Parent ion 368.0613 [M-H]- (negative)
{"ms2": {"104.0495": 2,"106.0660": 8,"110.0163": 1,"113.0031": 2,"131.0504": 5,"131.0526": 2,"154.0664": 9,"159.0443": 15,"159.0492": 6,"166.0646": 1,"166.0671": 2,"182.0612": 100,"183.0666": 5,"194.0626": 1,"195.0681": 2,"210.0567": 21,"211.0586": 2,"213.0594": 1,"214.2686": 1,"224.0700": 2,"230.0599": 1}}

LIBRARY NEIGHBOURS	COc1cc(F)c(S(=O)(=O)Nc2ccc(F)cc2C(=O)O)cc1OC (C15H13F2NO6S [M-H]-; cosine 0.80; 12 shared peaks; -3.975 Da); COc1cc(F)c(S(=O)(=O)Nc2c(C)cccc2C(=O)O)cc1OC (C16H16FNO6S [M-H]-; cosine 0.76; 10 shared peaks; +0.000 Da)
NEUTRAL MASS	369.0682
FORMULA	C16H16FNO6S
FRAGMENTS	106.0660 C7H8N-
SMILES	Cc1ccc(NS(=O)(=O)c2cc(OC)c(OC)cc2F)c(C(=O)O)c1
NAME	2-(2-fluoro-4,5-dimethoxybenzenesulfonamido)-5-methylbenzoic acid
INSTRUMENT	Bruker timsTOF Pro 2
COLLISION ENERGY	60 eV
CCS	178.6
